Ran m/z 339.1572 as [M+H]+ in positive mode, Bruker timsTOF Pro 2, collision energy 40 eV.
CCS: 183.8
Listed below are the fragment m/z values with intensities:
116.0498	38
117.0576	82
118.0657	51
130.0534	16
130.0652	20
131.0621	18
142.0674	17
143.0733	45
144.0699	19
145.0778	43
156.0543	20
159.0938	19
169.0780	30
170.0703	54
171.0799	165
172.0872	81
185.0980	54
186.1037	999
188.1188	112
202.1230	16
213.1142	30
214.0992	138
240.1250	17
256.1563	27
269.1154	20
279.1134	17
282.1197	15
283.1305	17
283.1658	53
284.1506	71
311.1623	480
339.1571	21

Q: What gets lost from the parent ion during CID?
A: CO (carbon monoxide) to 311.1623
Q: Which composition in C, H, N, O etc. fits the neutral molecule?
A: C17H18N6O2
Q: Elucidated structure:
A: Cc1nn(C)c2nc(C3CC3)cc(C(=O)Nc3nccn(C)c3=O)c12
